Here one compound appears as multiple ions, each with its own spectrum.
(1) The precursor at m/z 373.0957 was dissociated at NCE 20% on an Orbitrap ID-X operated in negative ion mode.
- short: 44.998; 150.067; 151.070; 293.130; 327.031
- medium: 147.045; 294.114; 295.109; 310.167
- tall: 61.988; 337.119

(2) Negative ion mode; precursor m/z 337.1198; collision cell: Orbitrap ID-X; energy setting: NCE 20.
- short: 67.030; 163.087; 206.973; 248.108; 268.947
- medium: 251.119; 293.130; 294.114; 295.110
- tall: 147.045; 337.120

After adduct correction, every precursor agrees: 338.1263 from 373.0957 as [M+Cl]-; 338.1271 from 337.1198 as [M-H]-.
1. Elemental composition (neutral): C19H18N2O4
2. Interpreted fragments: from the [M+Cl]- precursor, 337.119 C19H17N2O4-, 295.109 C17H15N2O3-, 294.114 C18H16NO3-, 147.045 C9H7O2-
3. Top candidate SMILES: CCC(=O)Nc1ccc(NC(=O)CC2OC(=O)c3ccccc32)cc1
